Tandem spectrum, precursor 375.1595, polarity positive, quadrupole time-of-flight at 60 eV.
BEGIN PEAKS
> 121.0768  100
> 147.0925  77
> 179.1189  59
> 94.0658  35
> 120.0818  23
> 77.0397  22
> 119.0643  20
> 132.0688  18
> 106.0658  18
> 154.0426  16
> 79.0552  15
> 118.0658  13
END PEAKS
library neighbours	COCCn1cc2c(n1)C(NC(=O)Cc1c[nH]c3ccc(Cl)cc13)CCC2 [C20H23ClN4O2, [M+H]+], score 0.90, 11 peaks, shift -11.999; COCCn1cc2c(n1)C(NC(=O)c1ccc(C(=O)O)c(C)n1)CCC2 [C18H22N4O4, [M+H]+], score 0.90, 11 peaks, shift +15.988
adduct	[M+H]+
candidate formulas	C14H20F2N6O4 (+2.2 ppm), C19H23ClN4O2 (+3.4 ppm), C10H27N6O5PS (+5.6 ppm), C21H26O4S (-7.9 ppm); 100 CHNOPSFCl formulas within 10 ppm
formula	C19H23ClN4O2
fragments	154.0426 C8H9ClN+; 147.0925 C9H11N2+; 132.0688 C8H8N2+; 121.0768 C7H9N2+; 120.0818 C8H10N+; 118.0658 C8H8N+; 106.0658 C7H8N+; 77.0397 C6H5+
smiles	COCCn1cc2c(n1)C(NC(=O)N1Cc3cccc(Cl)c3C1)CCC2
name	4-chloro-N-[2-(2-methoxyethyl)-4,5,6,7-tetrahydro-2H-indazol-7-yl]-2,3-dihydro-1H-isoindole-2-carboxamide
